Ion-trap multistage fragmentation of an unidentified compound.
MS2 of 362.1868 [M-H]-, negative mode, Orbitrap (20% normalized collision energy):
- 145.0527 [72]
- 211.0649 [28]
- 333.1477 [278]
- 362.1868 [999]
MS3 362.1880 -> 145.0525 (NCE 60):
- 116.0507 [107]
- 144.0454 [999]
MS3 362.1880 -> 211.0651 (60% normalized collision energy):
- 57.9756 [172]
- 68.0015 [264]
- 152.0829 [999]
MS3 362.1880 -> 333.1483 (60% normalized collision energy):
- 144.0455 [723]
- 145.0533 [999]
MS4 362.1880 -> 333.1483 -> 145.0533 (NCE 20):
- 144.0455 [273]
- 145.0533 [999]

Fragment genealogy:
C22H24N3O2- -(C13H17N2O)-> C9H7NO-
C22H24N3O2- -(C2H5)-> C20H19N3O2- -(C11H12N2O)-> C9H7NO-
1. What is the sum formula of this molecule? C22H25N3O2
2. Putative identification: 2-(4-ethoxy-1H-indol-3-yl)-N-{[1-(pyridin-2-yl)cyclobutyl]methyl}acetamide
3. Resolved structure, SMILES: CCOc1cccc2[nH]cc(CC(=O)NCC3(c4ccccn4)CCC3)c12
